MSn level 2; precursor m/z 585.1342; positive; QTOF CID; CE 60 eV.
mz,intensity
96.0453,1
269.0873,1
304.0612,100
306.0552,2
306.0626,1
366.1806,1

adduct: [2M+Na]+
formula: C13H15NO4S
rdbe: 7
smiles: C12CCC(C1)C(C(=O)O)N2S(=O)(=O)c1ccccc1
